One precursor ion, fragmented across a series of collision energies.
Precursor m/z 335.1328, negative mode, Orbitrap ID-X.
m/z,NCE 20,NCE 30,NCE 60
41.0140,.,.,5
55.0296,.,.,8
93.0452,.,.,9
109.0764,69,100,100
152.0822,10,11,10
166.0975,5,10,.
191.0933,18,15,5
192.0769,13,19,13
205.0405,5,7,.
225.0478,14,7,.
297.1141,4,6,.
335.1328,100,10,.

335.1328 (C16H17F2N4O2-) rules the low-energy spectrum, and 109.0764 (C6H9N2-) rules the high-energy one.
State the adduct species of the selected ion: [M-H]-. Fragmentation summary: 192.0769 C9H10N3O2-; 191.0933 C9H11N4O-; 166.0975 C8H12N3O-; 152.0822 C7H10N3O-; 109.0764 C6H9N2-. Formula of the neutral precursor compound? C16H18F2N4O2. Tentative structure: CCc1nc(N)n(CC(=O)NCc2ccc(F)cc2F)c(=O)c1C.
